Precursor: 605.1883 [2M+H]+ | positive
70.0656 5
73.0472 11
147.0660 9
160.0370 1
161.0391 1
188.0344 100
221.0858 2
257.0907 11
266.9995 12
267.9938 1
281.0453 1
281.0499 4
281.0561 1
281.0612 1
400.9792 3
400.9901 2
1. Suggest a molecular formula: C15H14N2O5
2. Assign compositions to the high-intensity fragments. 257.0907 C14H13N2O3+, 188.0344 C10H6NO3+, 70.0656 C4H8N+
3. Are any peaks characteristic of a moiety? 70.0656 = pyrrolinium (proline/pyrrolidine immonium)
4. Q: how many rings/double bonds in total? 10
5. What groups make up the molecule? carboxylic acid; amide; imide; benzene ring; pyrrolidine
6. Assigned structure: CN1C(=O)c2ccc(C(=O)N3CCCC3C(=O)O)cc2C1=O
7. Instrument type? Bruker timsTOF Pro 2
8. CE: 60 eV
9. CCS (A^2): 231.2
